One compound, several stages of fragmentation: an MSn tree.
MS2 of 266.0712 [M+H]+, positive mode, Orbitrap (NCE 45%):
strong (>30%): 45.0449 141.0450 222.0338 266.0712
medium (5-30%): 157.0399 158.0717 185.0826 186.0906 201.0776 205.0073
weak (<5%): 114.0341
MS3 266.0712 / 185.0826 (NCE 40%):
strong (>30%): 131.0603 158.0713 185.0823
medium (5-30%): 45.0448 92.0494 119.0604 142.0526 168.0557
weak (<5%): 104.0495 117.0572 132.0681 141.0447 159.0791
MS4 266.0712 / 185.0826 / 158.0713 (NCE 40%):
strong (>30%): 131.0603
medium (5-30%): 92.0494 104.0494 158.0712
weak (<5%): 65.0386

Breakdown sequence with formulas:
C10H12N5O2S+, minus H3NO2S gives C10H9N4+, minus CHN gives C9H8N3+
{"formula": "C10H11N5O2S", "class": "Benzene and substituted derivatives / Benzenesulfonamides", "smiles": "c1(S(N)(=O)=O)ccc(Nc2cc(N)ncn2)cc1", "name": "4-[(6-AMINO-4-PYRIMIDINYL)AMINO]BENZENESULFONAMIDE"}
